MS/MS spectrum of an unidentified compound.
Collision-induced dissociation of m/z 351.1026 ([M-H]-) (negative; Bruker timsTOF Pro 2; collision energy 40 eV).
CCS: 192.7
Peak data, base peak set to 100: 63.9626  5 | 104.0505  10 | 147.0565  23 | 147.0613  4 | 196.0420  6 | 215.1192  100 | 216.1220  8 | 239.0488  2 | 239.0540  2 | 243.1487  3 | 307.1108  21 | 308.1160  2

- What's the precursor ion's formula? C16H19N2O5S-
- Which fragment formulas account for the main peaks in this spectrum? 307.1108 C15H19N2O3S-; 215.1192 C13H15N2O-; 147.0565 C8H7N2O-
- From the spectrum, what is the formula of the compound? C16H20N2O5S
- Total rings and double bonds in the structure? 8
- Detected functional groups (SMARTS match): carboxylic acid, amide, aniline nitrogen, sulfonamide, benzene ring, pyrrolidine
- Any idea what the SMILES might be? CC1(C(=O)O)CCN(C(=O)c2ccc(N3CCCS3(=O)=O)cc2)C1
